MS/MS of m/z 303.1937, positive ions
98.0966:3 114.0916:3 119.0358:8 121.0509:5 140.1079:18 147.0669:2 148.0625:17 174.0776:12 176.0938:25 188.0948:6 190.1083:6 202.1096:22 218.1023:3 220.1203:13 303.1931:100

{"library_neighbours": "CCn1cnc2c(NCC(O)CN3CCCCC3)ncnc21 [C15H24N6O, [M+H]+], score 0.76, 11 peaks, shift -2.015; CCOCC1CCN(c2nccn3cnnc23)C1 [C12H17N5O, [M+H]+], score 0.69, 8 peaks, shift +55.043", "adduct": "[M+H]+", "neutral_mass": "302.1855", "formula": "C15H22N6O", "fragments": "202.1096 C10H12N5+; 176.0938 C8H10N5+; 140.1079 C8H14NO+", "rdbe": "8", "smiles": "CCn1cnc2c(NCC3CN(C4CC4)CCO3)ncnc21", "instrument": "Bruker timsTOF Pro 2", "collision_energy": "stepped 20/40/60 eV", "ccs": "174.1"}
